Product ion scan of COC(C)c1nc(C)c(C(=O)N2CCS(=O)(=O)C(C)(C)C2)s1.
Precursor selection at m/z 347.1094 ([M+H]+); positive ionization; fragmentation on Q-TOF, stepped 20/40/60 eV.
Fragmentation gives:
S over 30% | 315.084 [C13H19N2O3S2+]
M 5 to 30% | 126.038 [C6H8NS+] 139.046 [C7H9NS+] 152.017 [C7H6NOS+] 157.065 173.060 193.065 317.081
W up to 5% | 70.995 [C3H3S+] 100.076 [C5H10NO+] 124.022 [C6H6NS+] 125.031 [C6H7NS+] 127.056 195.059 [C9H11N2OS+] 207.059 [C10H11N2OS+] 347.111 [C14H23N2O4S2+]
Ion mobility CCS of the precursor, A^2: 182.9
